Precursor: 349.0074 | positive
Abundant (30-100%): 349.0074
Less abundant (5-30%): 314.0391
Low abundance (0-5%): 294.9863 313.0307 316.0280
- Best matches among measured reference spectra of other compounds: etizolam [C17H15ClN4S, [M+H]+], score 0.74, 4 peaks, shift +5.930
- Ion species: [M+H]+
- What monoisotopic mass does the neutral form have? 348.0003
- State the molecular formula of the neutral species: C15H10Cl2N4S
- The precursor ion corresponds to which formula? C15H11Cl2N4S+
- Fragment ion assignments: 314.0391 C15H11ClN4S+
- In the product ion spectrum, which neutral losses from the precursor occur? Cl (a chlorine radical) to 314.0391
- Putative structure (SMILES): Cc1nnc2n1-c1sc(Cl)cc1C(c1ccccc1Cl)=NC2
- Instrument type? Orbitrap ID-X
- Energy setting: 20% (normalized)
